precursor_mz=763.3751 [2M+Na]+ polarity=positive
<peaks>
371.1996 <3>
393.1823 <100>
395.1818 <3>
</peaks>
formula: C18H30N2O4S
instrument: Bruker timsTOF Pro 2
collision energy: 40 eV
ccs: 266.6
